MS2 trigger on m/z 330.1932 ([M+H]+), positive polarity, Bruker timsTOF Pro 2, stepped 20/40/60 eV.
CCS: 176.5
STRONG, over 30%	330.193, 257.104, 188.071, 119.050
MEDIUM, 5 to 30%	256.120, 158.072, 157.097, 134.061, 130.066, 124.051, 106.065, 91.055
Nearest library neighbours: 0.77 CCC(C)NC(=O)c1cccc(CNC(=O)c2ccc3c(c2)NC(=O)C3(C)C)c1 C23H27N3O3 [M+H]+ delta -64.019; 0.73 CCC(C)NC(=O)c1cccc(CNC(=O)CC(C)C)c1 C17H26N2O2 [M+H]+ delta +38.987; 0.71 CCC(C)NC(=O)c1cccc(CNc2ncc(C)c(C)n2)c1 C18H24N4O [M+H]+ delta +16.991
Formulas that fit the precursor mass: C9H25ClFN9O (+1.4 ppm), C17H23N5O2 (+2.3 ppm), C14H29F2NO3S (+7.0 ppm), C14H27N5O2S (-8.0 ppm), C10H28FN7S2 (+8.4 ppm); 27 CHNOPSFCl formulas within 10 ppm
Chemical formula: C17H23N5O2
Annotate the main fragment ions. 257.104 C13H13N4O2+; 256.120 C13H14N5O+; 188.071 C11H10NO2+; 119.050 C8H7O+; 91.055 C7H7+
Hallmark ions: 91.055 = benzyl/tropylium
Please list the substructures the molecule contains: amide; benzene ring
Tentative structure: CCC(C)NC(=O)c1cccc(CNC(=O)CCn2cncn2)c1
